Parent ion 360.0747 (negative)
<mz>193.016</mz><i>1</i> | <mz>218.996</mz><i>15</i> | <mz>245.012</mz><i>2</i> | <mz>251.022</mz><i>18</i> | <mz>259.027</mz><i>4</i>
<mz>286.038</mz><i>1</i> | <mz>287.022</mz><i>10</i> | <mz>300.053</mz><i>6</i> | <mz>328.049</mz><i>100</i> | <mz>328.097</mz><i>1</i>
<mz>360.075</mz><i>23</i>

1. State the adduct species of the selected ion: [M-H]-
2. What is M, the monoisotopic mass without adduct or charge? 361.0829
3. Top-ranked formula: C17H16ClN3O4
4. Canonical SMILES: COC(=O)c1c(NCc2c(C)noc2C)c2cccc(Cl)c2[nH]c1=O
5. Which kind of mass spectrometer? Orbitrap ID-X
6. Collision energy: NCE 20%
